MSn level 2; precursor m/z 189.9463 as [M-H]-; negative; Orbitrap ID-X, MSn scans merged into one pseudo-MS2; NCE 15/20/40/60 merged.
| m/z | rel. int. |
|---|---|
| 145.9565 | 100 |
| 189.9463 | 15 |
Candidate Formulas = C5H3ClNO3P (-1.7 ppm), C6H3Cl2NO2 (-2.7 ppm)
Formula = C6H3Cl2NO2
Precursor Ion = C6H2Cl2NO2-
Neutral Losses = CO2 (carbon dioxide) to 145.9565
Class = Pyridines and derivatives
Name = 2,6-Dichloroisonicotinic acid
Smiles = O=C(O)c1cc(Cl)nc(Cl)c1
Reported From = Phaseolus vulgaris
